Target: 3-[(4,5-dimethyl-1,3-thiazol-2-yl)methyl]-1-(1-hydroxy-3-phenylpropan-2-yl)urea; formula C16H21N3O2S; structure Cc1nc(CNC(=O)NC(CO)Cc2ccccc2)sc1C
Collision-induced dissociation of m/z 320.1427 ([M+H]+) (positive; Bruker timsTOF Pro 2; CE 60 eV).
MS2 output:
mz 70.995 intens 16.4,
mz 85.011 intens 14.0,
mz 86.019 intens 59.6,
mz 91.055 intens 24.1,
mz 99.027 intens 4.4,
mz 117.071 intens 4.3,
mz 126.038 intens 100.0
